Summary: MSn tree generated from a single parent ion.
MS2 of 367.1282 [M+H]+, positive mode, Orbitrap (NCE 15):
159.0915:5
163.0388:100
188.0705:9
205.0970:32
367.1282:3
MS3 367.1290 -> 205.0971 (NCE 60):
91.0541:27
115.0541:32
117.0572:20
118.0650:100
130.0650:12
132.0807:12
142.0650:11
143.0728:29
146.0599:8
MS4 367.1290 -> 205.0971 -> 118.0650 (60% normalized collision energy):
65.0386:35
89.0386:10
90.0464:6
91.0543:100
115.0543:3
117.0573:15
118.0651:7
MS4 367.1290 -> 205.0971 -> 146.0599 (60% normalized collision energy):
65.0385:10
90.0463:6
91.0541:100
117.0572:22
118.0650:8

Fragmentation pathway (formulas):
C20H19N2O5+ -(C9H6O3)-> C11H13N2O2+ -(C3H5NO2)-> C8H8N+
C20H19N2O5+ -(C9H6O3)-> C11H13N2O2+ -(C2H5NO)-> C9H8NO+
formula	C20H18N2O5
smiles	O=C(C=Cc1ccc(O)c(O)c1)NC(Cc1c[nH]c2ccccc12)C(=O)O
name	N-Caffeoyltryptophan
reported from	Coffea canephora
